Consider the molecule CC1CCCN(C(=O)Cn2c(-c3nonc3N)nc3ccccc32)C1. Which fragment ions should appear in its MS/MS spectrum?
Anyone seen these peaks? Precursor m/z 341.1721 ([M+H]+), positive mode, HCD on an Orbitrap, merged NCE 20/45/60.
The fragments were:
341.1717|100%  98.0961|61%  112.1117|26%  140.1068|16%  283.1556|12%  144.0553|8%  184.0743|8%  299.1506|7%  172.0630|5%  157.0631|4%  70.0648|3%  56.0492|3%  69.0695|3%  212.0692|2%  202.0611|2%  55.0540|2%
